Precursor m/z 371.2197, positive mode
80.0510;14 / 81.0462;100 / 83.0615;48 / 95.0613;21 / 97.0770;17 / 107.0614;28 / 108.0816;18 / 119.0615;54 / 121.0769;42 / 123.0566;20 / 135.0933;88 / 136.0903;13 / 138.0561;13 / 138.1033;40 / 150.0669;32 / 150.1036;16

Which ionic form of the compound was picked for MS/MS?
[M+H]+
Candidate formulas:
C21H29F3O2 (+1.2 ppm), C19H26N6O2 (+1.9 ppm), C19H34N2OS2 (+3.2 ppm), C20H31FO5 (-8.5 ppm), C19H31FN2O2S (+9.2 ppm); 50 CHNOPSFCl formulas within 10 ppm
Identify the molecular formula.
C19H26N6O2
Functional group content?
amide, lactam, piperidine, imidazole, pyrazole
Which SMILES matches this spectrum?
CCN1C(=O)CC(C(=O)N2CCC(c3cn[nH]c3)CC2)C1c1nccn1C
Structure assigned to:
(4S,5S)-1-ethyl-5-(1-methyl-1H-imidazol-2-yl)-4-[4-(1H-pyrazol-4-yl)piperidine-1-carbonyl]pyrrolidin-2-one
Which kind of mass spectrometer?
Bruker timsTOF Pro 2
Collision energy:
60 eV
CCS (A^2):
185.5
